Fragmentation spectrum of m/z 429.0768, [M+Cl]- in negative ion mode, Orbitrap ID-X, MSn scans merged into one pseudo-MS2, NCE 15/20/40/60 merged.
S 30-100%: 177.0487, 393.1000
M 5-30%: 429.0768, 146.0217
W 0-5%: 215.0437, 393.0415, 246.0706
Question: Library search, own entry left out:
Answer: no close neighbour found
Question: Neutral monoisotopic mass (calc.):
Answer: 394.1075
Question: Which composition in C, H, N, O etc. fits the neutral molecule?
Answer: C18H17F3N4OS
Question: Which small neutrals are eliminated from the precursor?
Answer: ClH (hydrogen chloride) to 393.1000
Question: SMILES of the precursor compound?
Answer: FC(F)(F)c1ccc(C(=O)NCCn2nc(C)c(-c3ccsc3)c2C)cn1
